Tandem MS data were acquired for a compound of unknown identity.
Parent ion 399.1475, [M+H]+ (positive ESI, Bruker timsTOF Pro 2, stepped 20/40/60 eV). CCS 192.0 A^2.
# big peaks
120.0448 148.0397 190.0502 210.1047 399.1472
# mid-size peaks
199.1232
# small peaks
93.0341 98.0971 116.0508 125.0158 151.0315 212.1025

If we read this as [M+H]+, the neutral should be 399.1475 - 1.0073 = 398.1402 Da.
10 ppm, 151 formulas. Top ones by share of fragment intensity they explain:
C17H20F2N4O5 +0.1 ppm, 100%
C22H23ClN2O3 +1.3 ppm, 100%
C21H23N2O4P +1.7 ppm, 100%
On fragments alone C22H23ClN2O3 and C17H20F2N4O5 are a draw. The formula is C22H23ClN2O3 (+1.3 ppm, RDBE 12).
Formulas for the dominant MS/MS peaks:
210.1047 C12H17ClN+, loss of C10H7NO3
199.1232 C13H15N2+, loss of C9H9ClO3
190.0502 C10H8NO3+, loss of C12H16ClN
148.0397 C8H6NO2+, loss of C14H18ClNO
120.0448 C7H6NO+, loss of C15H18ClNO2
Fragment-to-structure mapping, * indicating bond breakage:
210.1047 *N1CCC(C)(c2cccc(Cl)c2)CC1
190.0502 *C(=O)CC1Oc2ccccc2NC1=O
148.0397 *C1Oc2ccccc2NC1=O
120.0448 *C(=O)Nc1ccccc1*
So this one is 2-{2-[4-(3-chlorophenyl)-4-methylpiperidin-1-yl]-2-oxoethyl}-3,4-dihydro-2H-1,4-benzoxazin-3-one, C22H23ClN2O3, with SMILES CC1(c2cccc(Cl)c2)CCN(C(=O)CC2Oc3ccccc3NC2=O)CC1.
